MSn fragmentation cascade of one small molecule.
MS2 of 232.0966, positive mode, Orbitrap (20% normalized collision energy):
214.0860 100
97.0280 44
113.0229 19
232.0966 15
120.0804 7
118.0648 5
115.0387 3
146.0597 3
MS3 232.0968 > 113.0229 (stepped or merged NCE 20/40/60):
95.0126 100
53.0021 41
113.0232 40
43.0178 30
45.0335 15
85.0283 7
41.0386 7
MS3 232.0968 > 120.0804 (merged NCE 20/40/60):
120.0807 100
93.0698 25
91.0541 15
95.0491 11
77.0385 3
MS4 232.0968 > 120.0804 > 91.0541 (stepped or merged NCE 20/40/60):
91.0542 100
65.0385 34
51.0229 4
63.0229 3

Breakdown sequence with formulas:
C13H14NO3+ -(C8H9N)-> C5H5O3+
C13H14NO3+ -(C5H4O3)-> C8H10N+ -(CH3N)-> C7H7+
- How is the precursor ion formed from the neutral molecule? [M+H]+
- Neutral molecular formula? C13H13NO3
- What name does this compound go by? 1-(isoindoline-2-carbonyl)cyclopropanecarboxylic acid
- SMILES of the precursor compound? O=C(O)C1(C(=O)N2Cc3ccccc3C2)CC1
